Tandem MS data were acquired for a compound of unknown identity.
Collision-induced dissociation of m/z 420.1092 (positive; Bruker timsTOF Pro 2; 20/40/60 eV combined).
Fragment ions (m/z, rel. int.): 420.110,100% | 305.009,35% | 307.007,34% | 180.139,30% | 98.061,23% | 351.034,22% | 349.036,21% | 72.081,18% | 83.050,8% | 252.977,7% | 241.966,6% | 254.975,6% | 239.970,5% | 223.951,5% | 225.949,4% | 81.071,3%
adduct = [M+H]+
neutral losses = C4H9N (pyrrolidine) to 349.036
formula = C20H23BrFN3O
rdbe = 10
smiles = Fc1cc2nc(N3CCC(CC(=O)N4CCCC4)CC3)ccc2cc1Br
